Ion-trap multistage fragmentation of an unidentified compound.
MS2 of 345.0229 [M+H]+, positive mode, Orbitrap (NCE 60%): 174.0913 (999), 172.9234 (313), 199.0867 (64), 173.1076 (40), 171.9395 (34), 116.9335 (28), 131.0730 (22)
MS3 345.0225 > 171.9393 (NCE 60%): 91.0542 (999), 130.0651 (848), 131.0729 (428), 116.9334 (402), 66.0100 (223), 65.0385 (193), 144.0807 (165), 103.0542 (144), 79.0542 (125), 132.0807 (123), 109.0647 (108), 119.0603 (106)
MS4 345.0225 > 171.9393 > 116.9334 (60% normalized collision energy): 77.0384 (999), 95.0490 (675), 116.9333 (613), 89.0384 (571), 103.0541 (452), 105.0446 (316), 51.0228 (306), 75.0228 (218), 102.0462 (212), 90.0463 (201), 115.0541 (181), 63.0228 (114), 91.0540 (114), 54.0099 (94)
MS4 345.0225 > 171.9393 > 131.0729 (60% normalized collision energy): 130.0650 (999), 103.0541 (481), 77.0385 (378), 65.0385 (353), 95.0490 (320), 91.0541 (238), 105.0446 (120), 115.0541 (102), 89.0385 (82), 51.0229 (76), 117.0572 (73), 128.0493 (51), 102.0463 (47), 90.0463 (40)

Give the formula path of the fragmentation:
C16H14BrN2O2+ -(C11H11NO)-> C5H3BrNO+ -(C2HNO)-> C3H2Br+
Predicted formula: C16H13BrN2O2. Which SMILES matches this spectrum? Brc1ccc(C(=O)Nc2cc(C)nc3ccc(C)cc23)o1. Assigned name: 5-bromo-N-(2,6-dimethylquinolin-4-yl)furan-2-carboxamide.
